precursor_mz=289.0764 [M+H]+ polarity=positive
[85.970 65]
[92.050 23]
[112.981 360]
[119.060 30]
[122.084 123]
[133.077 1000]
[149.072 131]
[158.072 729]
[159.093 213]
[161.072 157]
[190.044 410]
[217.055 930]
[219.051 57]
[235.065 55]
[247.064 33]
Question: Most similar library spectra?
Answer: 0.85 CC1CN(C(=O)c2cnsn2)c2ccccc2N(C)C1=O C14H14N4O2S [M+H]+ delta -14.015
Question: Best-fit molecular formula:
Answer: C13H12N4O2S
Question: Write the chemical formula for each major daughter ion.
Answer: 217.055 C10H9N4S+, 190.044 C9H8N3S+, 161.072 C9H9N2O+, 159.093 C10H11N2+, 149.072 C8H9N2O+, 133.077 C8H9N2+, 122.084 C7H10N2+, 112.981 C3HN2OS+
Question: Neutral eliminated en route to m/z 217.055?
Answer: C3H4O2
Question: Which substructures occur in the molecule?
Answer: amide; lactam; benzene ring
Question: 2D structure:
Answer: CN1C(=O)CCN(C(=O)c2cnsn2)c2ccccc21
Question: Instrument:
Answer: Bruker timsTOF Pro 2
Question: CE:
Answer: 40 eV
Question: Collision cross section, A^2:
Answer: 159.5
